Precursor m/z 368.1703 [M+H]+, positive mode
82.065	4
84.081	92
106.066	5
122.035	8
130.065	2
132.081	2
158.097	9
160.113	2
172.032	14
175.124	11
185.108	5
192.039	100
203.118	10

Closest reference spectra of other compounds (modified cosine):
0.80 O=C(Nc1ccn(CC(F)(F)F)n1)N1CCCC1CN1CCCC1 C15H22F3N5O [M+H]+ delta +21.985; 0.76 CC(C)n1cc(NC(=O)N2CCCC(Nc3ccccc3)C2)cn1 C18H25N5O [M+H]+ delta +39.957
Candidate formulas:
C19H29NO2S2 (-2.6 ppm), C17H20F3N5O (+2.8 ppm), C12H27ClN7O2P (-6.0 ppm), C17H26ClN5S (+8.9 ppm); 55 CHNOPSFCl formulas within 10 ppm
Neutral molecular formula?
C17H20F3N5O
Candidate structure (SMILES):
O=C(Nc1ccn(CC(F)(F)F)n1)N1CCCC(Nc2ccccc2)C1
Which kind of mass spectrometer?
Bruker timsTOF Pro 2
Which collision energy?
40 eV
CCS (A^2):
178.6
